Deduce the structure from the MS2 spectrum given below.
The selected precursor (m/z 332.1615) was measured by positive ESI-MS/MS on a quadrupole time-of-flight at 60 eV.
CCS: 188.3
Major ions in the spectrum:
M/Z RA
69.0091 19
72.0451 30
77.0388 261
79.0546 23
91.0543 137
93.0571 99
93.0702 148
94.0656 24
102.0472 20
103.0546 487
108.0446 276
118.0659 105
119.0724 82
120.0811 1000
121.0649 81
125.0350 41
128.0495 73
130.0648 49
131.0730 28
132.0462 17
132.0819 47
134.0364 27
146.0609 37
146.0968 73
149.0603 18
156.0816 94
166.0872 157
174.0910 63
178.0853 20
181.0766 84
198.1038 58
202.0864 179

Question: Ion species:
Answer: [M+H]+
Question: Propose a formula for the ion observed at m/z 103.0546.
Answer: C8H7+
Question: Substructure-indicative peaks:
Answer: 91.0543 = benzyl/tropylium; 77.0388 = phenyl
Question: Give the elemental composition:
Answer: C17H21N3O4
Question: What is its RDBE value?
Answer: 9
Question: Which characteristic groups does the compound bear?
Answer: carboxylic acid; amide; benzene ring
Question: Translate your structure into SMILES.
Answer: CC(C)c1noc(CCC(=O)Nc2ccc(C(C)C(=O)O)cc2)n1
